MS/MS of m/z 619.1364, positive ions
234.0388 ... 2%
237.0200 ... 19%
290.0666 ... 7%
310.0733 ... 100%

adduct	[2M+H]+
formula	C12H14F3NO3S
instrument	Bruker timsTOF Pro 2
collision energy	stepped 20/40/60 eV
ccs	222.1
